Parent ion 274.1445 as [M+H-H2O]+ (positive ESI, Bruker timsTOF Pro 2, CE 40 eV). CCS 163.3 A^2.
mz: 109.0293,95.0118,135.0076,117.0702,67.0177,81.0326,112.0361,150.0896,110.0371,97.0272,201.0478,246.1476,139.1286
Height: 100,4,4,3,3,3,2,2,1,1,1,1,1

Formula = C16H21NO4
Smiles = O=C(O)Cc1occc1C(=O)N1CCC2(CCCCC2)C1
